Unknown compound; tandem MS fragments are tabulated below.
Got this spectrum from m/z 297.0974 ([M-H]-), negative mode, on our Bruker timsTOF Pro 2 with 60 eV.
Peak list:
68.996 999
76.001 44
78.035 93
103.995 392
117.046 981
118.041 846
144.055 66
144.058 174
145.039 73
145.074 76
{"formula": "C13H13F3N4O", "smiles": "N#Cc1cccnc1N1CCCC1C(=O)NCC(F)(F)F"}
